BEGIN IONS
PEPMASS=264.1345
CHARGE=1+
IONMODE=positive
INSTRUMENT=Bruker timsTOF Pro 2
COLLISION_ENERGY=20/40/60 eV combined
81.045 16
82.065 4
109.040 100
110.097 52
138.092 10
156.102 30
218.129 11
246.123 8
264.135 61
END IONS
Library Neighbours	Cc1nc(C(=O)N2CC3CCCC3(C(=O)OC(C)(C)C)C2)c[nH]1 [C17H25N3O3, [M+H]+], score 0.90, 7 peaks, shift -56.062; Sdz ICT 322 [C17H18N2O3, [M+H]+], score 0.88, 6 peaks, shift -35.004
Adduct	[M+H]+
Neutral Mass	263.1270
Candidate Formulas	C13H17N3O3 (+0.9 ppm), C7H18N7O2P (+4.8 ppm), C13H17F4N (-9.5 ppm); 11 CHNOPSFCl formulas within 10 ppm
Formula	C13H17N3O3
Fragments	218.129 C12H16N3O+, 156.102 C8H14NO2+, 110.097 C7H12N+, 109.040 C5H5N2O+, 81.045 C4H5N2+
Groups	carboxylic acid, amide, pyrrolidine, imidazole
Smiles	Cc1nc(C(=O)N2CCC3(C(=O)O)CCCC23)c[nH]1
